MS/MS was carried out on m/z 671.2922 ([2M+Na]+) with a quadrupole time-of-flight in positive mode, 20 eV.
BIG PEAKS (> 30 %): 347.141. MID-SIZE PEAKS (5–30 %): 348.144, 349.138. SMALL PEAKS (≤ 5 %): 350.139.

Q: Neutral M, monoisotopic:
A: 324.1508
Q: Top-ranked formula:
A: C16H24N2O3S
Q: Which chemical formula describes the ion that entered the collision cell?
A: C32H48N4NaO6S2+
